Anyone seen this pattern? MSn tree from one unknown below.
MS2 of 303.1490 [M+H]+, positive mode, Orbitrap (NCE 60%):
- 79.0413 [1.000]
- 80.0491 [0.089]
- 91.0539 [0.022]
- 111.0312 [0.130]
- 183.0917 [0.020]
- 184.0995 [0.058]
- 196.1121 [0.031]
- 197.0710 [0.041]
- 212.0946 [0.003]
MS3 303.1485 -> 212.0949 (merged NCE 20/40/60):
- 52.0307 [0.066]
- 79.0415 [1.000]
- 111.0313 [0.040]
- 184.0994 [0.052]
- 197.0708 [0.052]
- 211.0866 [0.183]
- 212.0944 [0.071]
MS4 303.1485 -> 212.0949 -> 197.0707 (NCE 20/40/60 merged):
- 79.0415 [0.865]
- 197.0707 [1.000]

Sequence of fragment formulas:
C20H19N2O+ -(C7H7)-> C13H12N2O+ -(CH3)-> C12H9N2O+
formula: C20H18N2O
smiles: Cc1ccc(N(Cc2ccccc2)C(=O)c2ccncc2)cc1
